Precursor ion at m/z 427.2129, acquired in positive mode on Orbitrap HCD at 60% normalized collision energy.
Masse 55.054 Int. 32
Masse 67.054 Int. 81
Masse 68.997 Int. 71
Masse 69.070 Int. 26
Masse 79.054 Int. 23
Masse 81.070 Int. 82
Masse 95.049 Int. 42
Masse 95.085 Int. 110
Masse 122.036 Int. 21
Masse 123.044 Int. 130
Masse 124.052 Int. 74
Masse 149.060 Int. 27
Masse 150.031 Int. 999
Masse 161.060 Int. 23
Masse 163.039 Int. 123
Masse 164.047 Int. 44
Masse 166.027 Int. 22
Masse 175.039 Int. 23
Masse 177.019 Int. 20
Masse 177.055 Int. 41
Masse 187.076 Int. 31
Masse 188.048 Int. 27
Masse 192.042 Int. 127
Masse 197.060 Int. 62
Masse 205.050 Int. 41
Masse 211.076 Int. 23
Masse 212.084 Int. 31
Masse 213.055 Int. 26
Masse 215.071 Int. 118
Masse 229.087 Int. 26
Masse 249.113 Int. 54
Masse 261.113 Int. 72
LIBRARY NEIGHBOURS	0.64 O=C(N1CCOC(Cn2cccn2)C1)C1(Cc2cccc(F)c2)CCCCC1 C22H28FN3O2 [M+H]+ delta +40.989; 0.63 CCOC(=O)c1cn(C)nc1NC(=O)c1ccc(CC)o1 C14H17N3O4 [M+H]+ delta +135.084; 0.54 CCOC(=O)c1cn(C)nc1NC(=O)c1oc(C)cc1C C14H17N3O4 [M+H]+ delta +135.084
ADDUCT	[M+H]+
CANDIDATE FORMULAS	C19H26N10S (-1.5 ppm), C17H35ClN4O4S (-2.7 ppm), C16H32FN4O6P (+3.0 ppm), C25H30O6 (+3.2 ppm); 62 CHNOPSFCl formulas within 5 ppm
FORMULA	C25H30O6
PRECURSOR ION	C25H31O6+
FRAGMENTS	215.071 C13H11O3+; 192.042 C10H8O4+; 163.039 C9H7O3+; 150.031 C8H6O3+; 123.044 C7H7O2+; 95.085 C7H11+; 81.070 C6H9+; 67.054 C5H7+
SMILES	CCCCCc1cc2cc(O)cc(Oc3c(O)cc(O)cc3CCCCC)c2c(=O)o1
